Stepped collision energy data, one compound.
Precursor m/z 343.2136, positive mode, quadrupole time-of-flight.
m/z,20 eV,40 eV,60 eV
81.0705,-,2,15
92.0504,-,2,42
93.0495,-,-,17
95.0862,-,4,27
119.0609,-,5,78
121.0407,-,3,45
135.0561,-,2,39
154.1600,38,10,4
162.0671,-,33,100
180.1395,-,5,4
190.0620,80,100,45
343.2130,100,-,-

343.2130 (C19H27N4O2+) is most intense at low collision energy but is overtaken by 162.0671 (C8H8N3O+) at high collision energy.
- Which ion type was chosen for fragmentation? [M+H]+
- Assign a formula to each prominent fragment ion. 190.0620 C9H8N3O2+, 162.0671 C8H8N3O+, 154.1600 C10H20N+, 135.0561 C7H7N2O+, 119.0609 C7H7N2+, 95.0862 C7H11+, 92.0504 C6H6N+, 81.0705 C6H9+
- Give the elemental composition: C19H26N4O2
- Please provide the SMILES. Cn1nc(-c2ccco2)cc1NC(=O)N1CCCC2(CCCCC2)C1
